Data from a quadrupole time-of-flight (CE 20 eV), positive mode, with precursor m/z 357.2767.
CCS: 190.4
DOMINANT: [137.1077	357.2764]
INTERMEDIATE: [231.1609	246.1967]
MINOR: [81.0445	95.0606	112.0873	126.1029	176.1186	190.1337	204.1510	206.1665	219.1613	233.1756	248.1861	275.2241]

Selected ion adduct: [M+H]+. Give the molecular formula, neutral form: C20H32N6. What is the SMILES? CC(C)Cn1cc(CN(Cc2nccn2C)C2CC23CCNCC3)cn1.
